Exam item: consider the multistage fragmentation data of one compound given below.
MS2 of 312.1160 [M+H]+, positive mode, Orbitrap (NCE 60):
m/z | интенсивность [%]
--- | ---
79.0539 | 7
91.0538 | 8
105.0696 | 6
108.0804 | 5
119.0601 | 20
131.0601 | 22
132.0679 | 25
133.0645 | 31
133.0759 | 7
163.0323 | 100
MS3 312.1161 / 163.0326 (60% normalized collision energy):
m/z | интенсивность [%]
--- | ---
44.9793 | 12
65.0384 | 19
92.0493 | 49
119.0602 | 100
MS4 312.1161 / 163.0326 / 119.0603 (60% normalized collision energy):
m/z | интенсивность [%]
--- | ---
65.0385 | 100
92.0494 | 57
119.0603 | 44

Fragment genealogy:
C17H18N3OS+, minus C9H11NO gives C8H7N2S+, minus CS gives C7H7N2+
Molecular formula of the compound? C17H17N3OS
Propose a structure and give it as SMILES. S(CC(=O)Nc1ccc(C)cc1)Cc1nc2ccccc2[nH]1
